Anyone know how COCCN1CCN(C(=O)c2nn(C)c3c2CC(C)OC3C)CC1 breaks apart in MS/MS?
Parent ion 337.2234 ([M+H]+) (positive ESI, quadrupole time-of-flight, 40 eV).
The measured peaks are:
{149.0714, 506} <C8H9N2O+>;{192.1134, 68} <C10H14N3O+>;{193.0977, 1000} <C10H13N2O2+>;{236.1397, 101} <C12H18N3O2+>;{250.1556, 32} <C13H20N3O2+>;{262.1553, 42} <C14H20N3O2+>;{294.1816, 91} <C15H24N3O3+>
